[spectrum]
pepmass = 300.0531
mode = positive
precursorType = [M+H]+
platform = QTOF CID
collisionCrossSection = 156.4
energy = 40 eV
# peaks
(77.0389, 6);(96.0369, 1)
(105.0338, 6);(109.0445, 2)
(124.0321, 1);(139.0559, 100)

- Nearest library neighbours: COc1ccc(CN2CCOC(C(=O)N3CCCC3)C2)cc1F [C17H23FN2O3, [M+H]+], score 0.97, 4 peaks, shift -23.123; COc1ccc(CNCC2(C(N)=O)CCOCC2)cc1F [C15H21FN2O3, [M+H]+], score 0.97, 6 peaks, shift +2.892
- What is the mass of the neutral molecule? 299.0450
- Composition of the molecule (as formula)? C13H14FNO2S2
- What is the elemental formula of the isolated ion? C13H15FNO2S2+
- What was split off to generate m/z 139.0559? C5H7NOS2
- Identify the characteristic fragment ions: 77.0389 = phenyl
- Substructures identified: methoxy; benzene ring; thiazole; aryl fluoride
- Inferred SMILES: COc1ccc(CS(=O)Cc2csc(C)n2)cc1F
